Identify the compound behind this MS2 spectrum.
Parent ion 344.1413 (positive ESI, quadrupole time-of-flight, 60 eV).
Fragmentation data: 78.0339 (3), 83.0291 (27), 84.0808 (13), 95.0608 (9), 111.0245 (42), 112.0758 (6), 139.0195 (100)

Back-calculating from [M+H]+, 344.1413 - 1.0073 yields a neutral mass of 343.1340 Da.
Of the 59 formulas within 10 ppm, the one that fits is C18H18FN3O3 (+2.3 ppm, RDBE 11).
What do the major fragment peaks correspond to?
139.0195 C7H4FO2+, loss of C11H15N3O
112.0758 C6H10NO+, loss of C12H9FN2O2
111.0245 C6H4FO+, loss of C12H15N3O2
95.0608 C5H7N2+, loss of C13H12FNO3
84.0808 C5H10N+, loss of C13H9FN2O3; tetrahydropyridinium (piperidine type)
83.0291 C5H4F+, loss of C13H15N3O3
78.0339 C5H4N+, loss of C13H15FN2O3
Assign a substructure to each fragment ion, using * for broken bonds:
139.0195 *C(=O)c1ccc(O)c(F)c1
111.0245 *c1ccc(O)c(F)c1
95.0608 *Nc1ccccn1
84.0808 *C1CCCN(*)C1
Note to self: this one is O=C(Nc1ccccn1)C1CCCN(C(=O)c2ccc(O)c(F)c2)C1, C18H18FN3O3.
